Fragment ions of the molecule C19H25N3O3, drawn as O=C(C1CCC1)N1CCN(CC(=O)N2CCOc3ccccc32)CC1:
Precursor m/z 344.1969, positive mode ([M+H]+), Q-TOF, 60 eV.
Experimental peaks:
(181.1347, 4) C10H17N2O+
(152.1085, 5) C9H14NO+
(126.0920, 10) C7H12NO+
(124.0765, 9) C7H10NO+
(99.0926, 100) C5H11N2+
(98.0607, 16) C5H8NO+
(97.0769, 5) C5H9N2+
(84.0685, 12) C4H8N2+
(83.0495, 3) C5H7O+
(82.0655, 8) C5H8N+
(70.0654, 31) C4H8N+
CCS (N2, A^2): 190.1
